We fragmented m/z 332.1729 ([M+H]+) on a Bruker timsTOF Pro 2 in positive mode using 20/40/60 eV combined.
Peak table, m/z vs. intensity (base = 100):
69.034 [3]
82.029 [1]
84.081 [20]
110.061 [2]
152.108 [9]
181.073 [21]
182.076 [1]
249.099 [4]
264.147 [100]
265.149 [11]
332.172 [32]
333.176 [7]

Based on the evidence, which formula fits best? C16H21N5O3
Which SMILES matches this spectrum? Cn1c(NC2CCN(C(=O)C3CC3)CC2)c(C#N)c(=O)n(C)c1=O
